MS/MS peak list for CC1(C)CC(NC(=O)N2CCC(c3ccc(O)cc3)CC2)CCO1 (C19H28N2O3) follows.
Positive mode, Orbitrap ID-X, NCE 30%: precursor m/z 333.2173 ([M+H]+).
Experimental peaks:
[221.1288,1.00]|[204.1022,0.53]|[178.1229,0.10]|[176.0709,0.07]|[161.0962,0.05]|[127.0866,0.04]|[113.0961,0.03]|[95.0856,0.26]|[69.0699,0.09]|[56.0495,0.09]
